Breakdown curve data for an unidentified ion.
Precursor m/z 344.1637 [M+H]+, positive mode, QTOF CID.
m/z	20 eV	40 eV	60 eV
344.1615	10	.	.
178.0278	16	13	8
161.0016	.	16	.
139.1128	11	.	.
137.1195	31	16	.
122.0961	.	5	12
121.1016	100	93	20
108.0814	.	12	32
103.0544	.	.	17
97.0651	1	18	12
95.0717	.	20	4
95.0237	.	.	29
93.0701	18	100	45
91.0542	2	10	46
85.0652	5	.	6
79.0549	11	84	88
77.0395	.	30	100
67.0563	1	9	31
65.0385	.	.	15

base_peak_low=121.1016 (C9H13+); base_peak_high=77.0395 (C6H5+)
FORMULA: C15H25N3O4S
SMILES: CCOC1CC(NS(=O)(=O)c2c(N)noc2C)C12CCCCC2
